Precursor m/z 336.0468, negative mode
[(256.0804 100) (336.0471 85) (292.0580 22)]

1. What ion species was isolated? [M-H]-
2. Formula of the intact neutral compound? C16H16ClNO3S
3. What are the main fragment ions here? 292.0580 C15H15ClNOS-; 256.0804 C15H14NOS-
4. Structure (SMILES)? CN(Cc1ccc(C(=O)O)cc1)C(=O)CCc1ccc(Cl)s1
5. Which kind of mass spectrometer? Bruker timsTOF Pro 2
6. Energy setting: 20 eV
7. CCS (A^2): 187.2
